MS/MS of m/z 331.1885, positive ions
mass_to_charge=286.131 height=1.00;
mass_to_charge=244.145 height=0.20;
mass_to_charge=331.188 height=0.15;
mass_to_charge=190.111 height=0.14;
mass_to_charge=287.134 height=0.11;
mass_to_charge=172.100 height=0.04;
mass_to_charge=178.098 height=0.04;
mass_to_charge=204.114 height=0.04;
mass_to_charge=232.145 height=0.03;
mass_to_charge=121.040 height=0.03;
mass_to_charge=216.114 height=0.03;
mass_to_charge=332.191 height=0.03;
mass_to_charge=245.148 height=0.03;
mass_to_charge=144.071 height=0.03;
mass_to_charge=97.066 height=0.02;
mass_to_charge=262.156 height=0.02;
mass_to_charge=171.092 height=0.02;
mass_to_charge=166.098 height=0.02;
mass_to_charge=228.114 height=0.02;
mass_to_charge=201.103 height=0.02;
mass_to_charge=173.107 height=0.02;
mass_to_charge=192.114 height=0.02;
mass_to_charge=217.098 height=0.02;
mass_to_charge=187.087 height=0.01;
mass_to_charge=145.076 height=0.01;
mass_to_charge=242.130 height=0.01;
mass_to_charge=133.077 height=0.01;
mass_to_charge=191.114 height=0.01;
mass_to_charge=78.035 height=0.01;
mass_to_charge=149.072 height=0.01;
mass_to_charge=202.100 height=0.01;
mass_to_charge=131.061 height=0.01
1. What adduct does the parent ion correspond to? [M+H]+
2. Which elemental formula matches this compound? C16H22N6O2
3. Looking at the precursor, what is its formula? C16H23N6O2+
4. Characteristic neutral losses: C2H7N (dimethylamine or ethylamine) to 286.131
5. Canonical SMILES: CCNC(=O)c1ccc(N2CCCC(O)(Cn3ccnn3)C2)nc1
6. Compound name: N-ethyl-6-{3-hydroxy-3-[(1H-1,2,3-triazol-1-yl)methyl]piperidin-1-yl}pyridine-3-carboxamide
7. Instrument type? Bruker timsTOF Pro 2
8. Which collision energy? stepped 20/40/60 eV
9. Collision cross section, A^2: 179.8
